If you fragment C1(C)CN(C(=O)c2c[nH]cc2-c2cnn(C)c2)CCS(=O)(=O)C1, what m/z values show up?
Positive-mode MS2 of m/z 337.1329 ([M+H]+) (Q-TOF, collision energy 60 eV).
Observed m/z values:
78.0345   11, 91.0420   3, 92.0498   9, 103.0296   3, 104.0382   12, 105.0453   23, 106.0290   22, 116.0373   4, 117.0447   5, 118.0526   7, 119.0609   61, 129.0450   12, 131.0492   6, 132.0326   10, 133.0402   91, 146.0715   23, 147.0559   4, 156.0570   3, 159.0435   100, 174.0667   37
Ion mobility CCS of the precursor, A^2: 173.8
